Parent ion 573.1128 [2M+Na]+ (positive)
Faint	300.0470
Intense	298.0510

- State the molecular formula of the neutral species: C14H13NO3S
- Instrument: Bruker timsTOF Pro 2
- Energy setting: stepped 20/40/60 eV
- Collision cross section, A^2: 222.3
